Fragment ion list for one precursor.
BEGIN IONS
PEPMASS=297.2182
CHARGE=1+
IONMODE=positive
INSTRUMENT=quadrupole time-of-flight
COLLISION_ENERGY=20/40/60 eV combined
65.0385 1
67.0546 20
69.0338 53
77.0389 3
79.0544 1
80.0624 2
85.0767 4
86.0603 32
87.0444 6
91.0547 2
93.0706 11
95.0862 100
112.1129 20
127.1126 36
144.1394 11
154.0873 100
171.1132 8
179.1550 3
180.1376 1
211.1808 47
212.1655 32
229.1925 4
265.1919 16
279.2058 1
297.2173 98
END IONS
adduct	[M+H]+
formula	C16H28N2O3
smiles	C(CNC(=O)C1CC1)CC(=O)NC1CC(C)(OC)C1(C)C
